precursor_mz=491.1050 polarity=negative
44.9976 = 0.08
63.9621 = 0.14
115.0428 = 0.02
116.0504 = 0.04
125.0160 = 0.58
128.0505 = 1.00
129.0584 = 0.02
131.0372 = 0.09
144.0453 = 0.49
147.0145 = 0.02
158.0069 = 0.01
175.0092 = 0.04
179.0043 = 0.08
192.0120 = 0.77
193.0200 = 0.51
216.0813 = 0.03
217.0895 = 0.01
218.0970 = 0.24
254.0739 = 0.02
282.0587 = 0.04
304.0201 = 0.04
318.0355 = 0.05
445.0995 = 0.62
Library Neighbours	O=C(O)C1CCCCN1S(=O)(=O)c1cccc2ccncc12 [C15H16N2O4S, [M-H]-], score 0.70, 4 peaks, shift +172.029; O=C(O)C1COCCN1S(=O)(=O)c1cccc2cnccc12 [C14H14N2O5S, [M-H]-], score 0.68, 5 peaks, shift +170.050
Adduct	[M+HCOO]-
Neutral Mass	446.1067
Formula	C22H23ClN2O4S
Fragments	445.0995 C22H22ClN2O4S-; 318.0355 C16H13ClNO2S-; 304.0201 C15H11ClNO2S-; 282.0587 C16H12NO2S-; 192.0120 C9H6NO2S-; 128.0505 C9H6N-; 125.0160 C7H6Cl-; 63.9621 O2S-
Smiles	O=S(=O)(Cc1ccccc1Cl)c1cn(CC(=O)NCC2CCCO2)c2ccccc12
Instrument	Orbitrap ID-X, MSn scans merged into one pseudo-MS2
Collision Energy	NCE 15/20/40/60 merged
